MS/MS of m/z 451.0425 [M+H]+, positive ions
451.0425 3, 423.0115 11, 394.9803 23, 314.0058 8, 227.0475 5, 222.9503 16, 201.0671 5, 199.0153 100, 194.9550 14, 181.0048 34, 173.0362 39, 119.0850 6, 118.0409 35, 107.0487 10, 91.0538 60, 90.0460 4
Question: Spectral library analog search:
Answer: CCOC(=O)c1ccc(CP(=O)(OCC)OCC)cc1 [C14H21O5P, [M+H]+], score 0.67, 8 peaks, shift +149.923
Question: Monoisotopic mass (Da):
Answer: 450.0344
Question: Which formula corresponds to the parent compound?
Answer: C19H20BrN2O4P
Question: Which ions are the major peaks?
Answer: 394.9803 C15H13BrN2O4P+; 222.9503 C8H4BrN2O+; 91.0538 C7H7+
Question: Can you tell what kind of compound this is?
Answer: Benzene and substituted derivatives / Anilides
Question: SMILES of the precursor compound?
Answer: CCOP(=O)(Cc1ccc(C(=O)Nc2ccc(Br)cc2C#N)cc1)OCC
Question: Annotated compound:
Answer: Ibrolipim
Question: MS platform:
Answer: Orbitrap ID-X
Question: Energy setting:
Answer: merged NCE 20/30/60
